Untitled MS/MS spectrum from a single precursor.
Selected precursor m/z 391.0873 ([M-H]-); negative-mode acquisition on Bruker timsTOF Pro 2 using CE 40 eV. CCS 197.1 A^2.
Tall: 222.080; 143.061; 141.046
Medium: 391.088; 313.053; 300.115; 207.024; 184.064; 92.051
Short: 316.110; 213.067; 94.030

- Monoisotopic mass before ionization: 392.0943
- Precursor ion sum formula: C20H15N4O3S-
- Note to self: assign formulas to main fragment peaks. 184.064 C11H8N2O-, 143.061 C9H7N2-, 141.046 C9H5N2-
- Assign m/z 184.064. C11H8N2O-
- Neutral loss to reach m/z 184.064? C9H7N2O2S
- Neutral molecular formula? C20H16N4O3S
- Double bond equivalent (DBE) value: 15
- What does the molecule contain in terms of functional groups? aniline nitrogen; sulfonamide; benzene ring; pyridine; pyrazole
- Candidate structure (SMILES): O=S(=O)(Nc1ccc(Oc2ccncc2)cc1)c1cnn(-c2ccccc2)c1
